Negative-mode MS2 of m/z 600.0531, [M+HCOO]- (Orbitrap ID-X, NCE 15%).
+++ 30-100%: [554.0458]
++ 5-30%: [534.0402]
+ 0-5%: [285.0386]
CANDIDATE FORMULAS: C22H17Cl2F6N3O3 (-0.4 ppm), C17H28ClFNO10PS2 (-2.9 ppm), C36H11ClFN3O (-4.6 ppm), C11H21Cl2F5N9O3PS (+4.7 ppm); 360 CHNOPSFCl formulas within 5 ppm
FORMULA: C22H17Cl2F6N3O3
NEUTRAL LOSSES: CH2O2 (formic acid from the adduct) to 554.0458
SMILES: Cc1cc(C2=NOC(c3cc(Cl)cc(Cl)c3)(C(F)(F)F)C2)ccc1C(=O)NCC(=O)NCC(F)(F)F
NAME: Fluralaner
